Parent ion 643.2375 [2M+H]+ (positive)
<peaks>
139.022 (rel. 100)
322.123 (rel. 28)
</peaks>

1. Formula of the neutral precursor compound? C15H19N3O3S
2. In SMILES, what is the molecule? COC1CC(c2nc(C)no2)N(C(=O)c2cc(C)sc2C)C1
3. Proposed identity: 5-[(2R,4S)-1-(2,5-dimethylthiophene-3-carbonyl)-4-methoxypyrrolidin-2-yl]-3-methyl-1,2,4-oxadiazole
4. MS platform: Bruker timsTOF Pro 2
5. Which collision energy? 40 eV
6. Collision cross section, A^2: 241.4
